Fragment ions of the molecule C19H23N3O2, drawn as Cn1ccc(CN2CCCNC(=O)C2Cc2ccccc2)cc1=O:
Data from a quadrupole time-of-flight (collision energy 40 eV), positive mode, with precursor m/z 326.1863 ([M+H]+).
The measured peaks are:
255.1495 (27) (C16H19N2O+); 227.1550 (5) (C15H19N2+); 226.1233 (5) (C15H16NO+); 224.1065 (5) (C15H14NO+); 165.1026 (8) (C9H13N2O+); 151.0869 (25) (C8H11N2O+); 134.0969 (4) (C9H12N+); 133.0652 (4) (C9H9O+); 132.0811 (5) (C9H10N+); 123.0683 (44) (C7H9NO+); 122.0604 (4) (C7H8NO+); 108.0811 (4); 105.0703 (100) (C8H9+); 103.0546 (4) (C8H7+); 94.0658 (11) (C6H8N+); 79.0548 (3) (C6H7+)
Collision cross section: 174.3
